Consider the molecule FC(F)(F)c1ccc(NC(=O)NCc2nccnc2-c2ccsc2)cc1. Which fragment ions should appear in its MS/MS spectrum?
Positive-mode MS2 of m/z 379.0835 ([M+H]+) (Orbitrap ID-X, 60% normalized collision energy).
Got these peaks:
131.060 6
134.006 3
152.016 10
175.033 100
